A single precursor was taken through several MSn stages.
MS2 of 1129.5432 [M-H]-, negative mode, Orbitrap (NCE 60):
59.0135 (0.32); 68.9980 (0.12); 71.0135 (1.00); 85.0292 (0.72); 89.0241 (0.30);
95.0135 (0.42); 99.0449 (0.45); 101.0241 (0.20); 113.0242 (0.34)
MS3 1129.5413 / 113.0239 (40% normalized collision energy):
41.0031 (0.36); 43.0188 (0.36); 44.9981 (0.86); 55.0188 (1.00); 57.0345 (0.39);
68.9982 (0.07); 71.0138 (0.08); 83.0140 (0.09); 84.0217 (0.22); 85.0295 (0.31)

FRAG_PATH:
C55H85O24-, minus C50H80O21 gives C5H5O3-
Formula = C55H86O24
Class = Terpene glycosides
Smiles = CC=C(C)C(=O)OC1C(O)C2(COC(C)=O)C(O)CC3(C)C(=CCC4C5(C)CCC(OC6OC(C(=O)O)C(OC7OC(CO)C(O)C(O)C7O)C(O)C6OC6OC(CO)C(O)C(O)C6O)C(C)(CO)C5CCC43C)C2CC1(C)C
